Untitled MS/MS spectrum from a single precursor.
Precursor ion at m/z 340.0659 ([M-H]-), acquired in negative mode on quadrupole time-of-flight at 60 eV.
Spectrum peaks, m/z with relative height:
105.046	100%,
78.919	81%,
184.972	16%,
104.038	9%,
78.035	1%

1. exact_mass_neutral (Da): 341.0739
2. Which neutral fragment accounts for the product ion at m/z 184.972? C8H13NO2
3. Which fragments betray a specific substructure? 78.919 = bromide
4. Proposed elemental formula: C14H20BrN3O2
5. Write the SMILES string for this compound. Cc1nccc(NC(=O)NCC2(C)CCCCO2)c1Br
